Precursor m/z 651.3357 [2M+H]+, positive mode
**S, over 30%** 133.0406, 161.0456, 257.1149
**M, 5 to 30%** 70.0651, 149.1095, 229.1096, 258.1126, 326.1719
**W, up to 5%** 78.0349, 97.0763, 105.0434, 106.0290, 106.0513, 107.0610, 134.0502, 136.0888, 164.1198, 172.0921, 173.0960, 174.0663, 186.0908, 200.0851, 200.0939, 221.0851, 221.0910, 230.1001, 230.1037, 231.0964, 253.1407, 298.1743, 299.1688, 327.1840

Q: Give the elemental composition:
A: C16H19N7O
Q: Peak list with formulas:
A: 326.1719 C16H20N7O+; 164.1198 C9H14N3+; 161.0456 C7H5N4O+; 133.0406 C7H5N2O+; 70.0651 C4H8N+
Q: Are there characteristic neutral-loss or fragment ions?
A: 70.0651 = pyrrolinium (proline/pyrrolidine immonium)
Q: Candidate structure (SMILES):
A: Cn1nnc2cc(C(=O)N3CCCC3c3c(C)n[nH]c3C)cnc21
Q: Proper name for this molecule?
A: 3,5-dimethyl-4-(1-{3-methyl-3H-[1,2,3]triazolo[4,5-b]pyridine-6-carbonyl}pyrrolidin-2-yl)-1H-pyrazole
Q: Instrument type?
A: Bruker timsTOF Pro 2
Q: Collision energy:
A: 60 eV
Q: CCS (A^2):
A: 243.8
